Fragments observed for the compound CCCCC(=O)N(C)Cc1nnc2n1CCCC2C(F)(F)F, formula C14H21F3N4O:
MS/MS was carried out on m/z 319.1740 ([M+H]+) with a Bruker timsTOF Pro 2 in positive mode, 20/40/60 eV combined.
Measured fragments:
132.056[4.0]
152.063[3.1]
172.069[2.3]
192.075[55.5] "C7H9F3N3+"
235.118[38.3] "C9H14F3N4+"
319.176[100.0] "C14H22F3N4O+"
